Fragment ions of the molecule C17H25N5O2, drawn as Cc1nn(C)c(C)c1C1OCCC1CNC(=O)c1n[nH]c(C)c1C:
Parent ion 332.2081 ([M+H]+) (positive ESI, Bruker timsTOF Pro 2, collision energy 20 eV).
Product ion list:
181.1344;1.00
222.1459;0.33
193.1328;0.30
83.0486;0.28
123.0902;0.27
318.2092;0.03
Collision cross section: 259.1
